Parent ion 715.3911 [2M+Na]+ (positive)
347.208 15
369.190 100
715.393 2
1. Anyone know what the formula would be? C18H26N4O3
2. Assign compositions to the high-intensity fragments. 369.190 C18H26N4NaO3+
3. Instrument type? Bruker timsTOF Pro 2
4. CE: 20 eV
5. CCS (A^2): 284.1
